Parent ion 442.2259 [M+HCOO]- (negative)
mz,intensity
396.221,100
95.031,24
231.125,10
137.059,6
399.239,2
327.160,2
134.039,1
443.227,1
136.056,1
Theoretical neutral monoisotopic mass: 397.2278. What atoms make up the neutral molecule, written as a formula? C22H28FN5O. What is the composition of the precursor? C23H29FN5O3-. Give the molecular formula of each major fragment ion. 396.221 C22H27FN5O-, 231.125 C12H15N4O-, 95.031 C6H4F-. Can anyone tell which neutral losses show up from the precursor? CH2O2 (formic acid from the adduct) to 396.221. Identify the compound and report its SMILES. Cc1cc(N2CCC(NC(=O)N3CCCC3c3cccc(F)c3)CC2)nc(C)n1. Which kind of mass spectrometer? Bruker timsTOF Pro 2. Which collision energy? 20/40/60 eV combined. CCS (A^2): 213.1.
